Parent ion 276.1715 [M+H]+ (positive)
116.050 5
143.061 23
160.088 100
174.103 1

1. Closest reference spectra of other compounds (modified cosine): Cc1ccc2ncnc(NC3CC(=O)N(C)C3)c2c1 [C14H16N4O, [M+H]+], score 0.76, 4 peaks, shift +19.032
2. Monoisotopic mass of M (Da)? 275.1634
3. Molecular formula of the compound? C15H21N3O2
4. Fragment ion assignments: 160.088 C9H10N3+, 143.061 C9H7N2+
5. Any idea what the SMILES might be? COCC(C)(CCO)Nc1ncnc2c(C)cccc12
6. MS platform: Bruker timsTOF Pro 2
7. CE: 40 eV
8. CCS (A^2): 164.7
